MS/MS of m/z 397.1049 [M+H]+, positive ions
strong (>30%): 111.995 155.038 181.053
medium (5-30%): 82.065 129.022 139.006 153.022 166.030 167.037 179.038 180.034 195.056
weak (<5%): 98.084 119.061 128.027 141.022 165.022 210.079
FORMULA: C18H16ClF3N4O
SMILES: FC(F)(F)c1ccc2oc(CN3CCN(c4ccc(Cl)cn4)CC3)nc2c1
INSTRUMENT: Bruker timsTOF Pro 2
COLLISION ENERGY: 60 eV
CCS: 190.4
